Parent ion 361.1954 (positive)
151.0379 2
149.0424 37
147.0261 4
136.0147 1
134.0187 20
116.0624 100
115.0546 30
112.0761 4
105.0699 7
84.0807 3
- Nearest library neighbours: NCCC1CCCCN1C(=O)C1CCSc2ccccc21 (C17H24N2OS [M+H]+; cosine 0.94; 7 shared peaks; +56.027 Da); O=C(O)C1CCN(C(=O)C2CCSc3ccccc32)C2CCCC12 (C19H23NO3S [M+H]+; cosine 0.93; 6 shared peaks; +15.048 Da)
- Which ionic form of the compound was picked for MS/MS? [M+H]+
- Monoisotopic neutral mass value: 360.1871
- What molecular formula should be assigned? C20H28N2O2S
- For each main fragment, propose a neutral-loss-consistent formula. 149.0424 C9H9S+; 147.0261 C9H7S+; 134.0187 C8H6S+; 116.0624 C9H8+; 115.0546 C9H7+; 112.0761 C6H10NO+; 105.0699 C8H9+
- Predicted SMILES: CC(C)(C)C(=O)N1CCC(C(=O)NC2CCSc3ccccc32)CC1
- Which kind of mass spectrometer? Bruker timsTOF Pro 2
- Collision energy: 60 eV
- Collision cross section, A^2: 188.2
